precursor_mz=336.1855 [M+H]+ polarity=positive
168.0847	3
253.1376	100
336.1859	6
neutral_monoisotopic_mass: 335.1780
Formula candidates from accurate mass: C16H25N5OS (+0.7 ppm), C14H27FN3O3P (+2.4 ppm), C13H23F6N3 (-4.2 ppm), C18H26ClN3O (+5.3 ppm), C16H30FNOS2 (+8.8 ppm); 27 CHNOPSFCl formulas within 10 ppm
Identify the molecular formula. C16H25N5OS
Elemental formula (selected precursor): C16H26N5OS+
Q: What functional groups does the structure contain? tertiary amine, morpholine, thiazole
Output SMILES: CC(C)CCc1nc(CN2CCOCC2c2ncnn2C)cs1
MS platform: Bruker timsTOF Pro 2
CE: 20 eV
CCS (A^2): 178.5
